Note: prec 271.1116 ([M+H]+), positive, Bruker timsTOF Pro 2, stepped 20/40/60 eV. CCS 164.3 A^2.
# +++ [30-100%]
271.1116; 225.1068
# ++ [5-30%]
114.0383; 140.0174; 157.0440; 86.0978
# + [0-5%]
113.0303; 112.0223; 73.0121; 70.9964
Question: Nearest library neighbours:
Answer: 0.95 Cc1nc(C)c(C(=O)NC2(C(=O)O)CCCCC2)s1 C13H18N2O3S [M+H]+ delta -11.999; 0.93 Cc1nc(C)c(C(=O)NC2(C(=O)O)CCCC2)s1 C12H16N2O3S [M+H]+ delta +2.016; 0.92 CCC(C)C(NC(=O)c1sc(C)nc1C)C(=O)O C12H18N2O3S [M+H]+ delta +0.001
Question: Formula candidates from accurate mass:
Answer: C12H18N2O3S (+1.9 ppm), C10H20F2N2S2 (+2.7 ppm), C7H13F3N6O2 (-3.3 ppm); 27 CHNOPSFCl formulas within 10 ppm
Question: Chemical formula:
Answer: C12H18N2O3S
Question: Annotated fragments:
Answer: 225.1068 C11H17N2OS+, 157.0440 C6H9N2OS+, 140.0174 C6H6NOS+, 114.0383 C5H8NS+, 86.0978 C5H12N+
Question: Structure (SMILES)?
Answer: Cc1nc(C)c(C(=O)NC(C)(C(=O)O)C(C)C)s1
